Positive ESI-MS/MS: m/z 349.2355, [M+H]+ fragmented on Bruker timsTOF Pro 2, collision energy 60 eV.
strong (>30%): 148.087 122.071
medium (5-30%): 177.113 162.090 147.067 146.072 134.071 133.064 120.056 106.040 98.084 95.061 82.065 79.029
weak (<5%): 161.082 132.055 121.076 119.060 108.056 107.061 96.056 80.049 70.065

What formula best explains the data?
C17H28N6O2
Identify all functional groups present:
amide, tertiary amine, piperazine
Structure, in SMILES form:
CN(CC(=O)NC(C)(C)C)C(=O)CN1CCN(c2cnccn2)CC1
